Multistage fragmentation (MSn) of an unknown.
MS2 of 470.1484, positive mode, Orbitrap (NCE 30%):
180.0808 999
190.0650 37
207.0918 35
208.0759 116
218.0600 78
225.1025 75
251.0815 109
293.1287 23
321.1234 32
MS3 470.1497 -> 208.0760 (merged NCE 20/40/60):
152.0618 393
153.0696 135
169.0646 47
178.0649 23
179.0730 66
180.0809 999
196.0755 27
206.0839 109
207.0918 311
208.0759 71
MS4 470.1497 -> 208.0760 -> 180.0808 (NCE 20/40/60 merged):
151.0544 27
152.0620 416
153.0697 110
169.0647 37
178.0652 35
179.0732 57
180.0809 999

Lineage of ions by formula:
C22H21F5N3O3+ -(C8H11F5N2O2)-> C14H10NO+ -(CO)-> C13H10N+
Q: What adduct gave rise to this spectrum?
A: [M+H]+
Q: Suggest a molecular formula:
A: C22H20F5N3O3
Q: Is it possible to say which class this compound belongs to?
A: Benzazepines / Dibenzazepines
Q: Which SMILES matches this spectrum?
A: CC(C)(C(=O)NCC(F)(F)C(F)(F)F)C(=O)NC1C(=O)Nc2ccccc2-c2ccccc21
